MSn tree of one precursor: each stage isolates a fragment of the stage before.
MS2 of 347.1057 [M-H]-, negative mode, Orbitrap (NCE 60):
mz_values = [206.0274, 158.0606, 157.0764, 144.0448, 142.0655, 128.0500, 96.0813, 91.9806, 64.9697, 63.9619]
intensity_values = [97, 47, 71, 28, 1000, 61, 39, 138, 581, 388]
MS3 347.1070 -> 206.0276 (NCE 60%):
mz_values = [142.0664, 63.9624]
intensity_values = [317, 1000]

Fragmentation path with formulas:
C17H19N2O4S- -(C7H11NO2)-> C10H8NO2S-
Formula: C17H20N2O4S
Smiles: CCC1C(C(=O)O)CCN1S(=O)(=O)c1c(C)ccc2cccnc12
